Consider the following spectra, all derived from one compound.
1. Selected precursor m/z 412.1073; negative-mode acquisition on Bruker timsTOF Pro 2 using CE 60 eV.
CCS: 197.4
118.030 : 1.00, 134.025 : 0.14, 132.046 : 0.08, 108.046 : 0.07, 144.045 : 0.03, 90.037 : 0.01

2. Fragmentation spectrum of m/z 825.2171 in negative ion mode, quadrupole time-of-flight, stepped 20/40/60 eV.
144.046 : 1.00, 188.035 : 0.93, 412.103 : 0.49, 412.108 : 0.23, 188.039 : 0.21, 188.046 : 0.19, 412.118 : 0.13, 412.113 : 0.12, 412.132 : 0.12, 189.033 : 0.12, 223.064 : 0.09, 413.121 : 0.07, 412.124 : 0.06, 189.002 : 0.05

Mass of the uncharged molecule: 413.1146 from 412.1073 as [M-H]-, 413.1122 from 825.2171 as [2M-H]-.
FORMULA: C21H20ClN3O4
FRAGMENTS: from the [2M-H]- precursor, 412.108 C21H19ClN3O4-; 223.064 C11H12ClN2O-; 144.046 C9H6NO-
SMILES: c1c(Cl)cccc1C(=O)N1CCN(C(=O)CC2Oc3ccccc3NC2=O)CC1
NAME: 2-{2-[4-(3-chlorobenzoyl)piperazin-1-yl]-2-oxoethyl}-3,4-dihydro-2H-1,4-benzoxazin-3-one
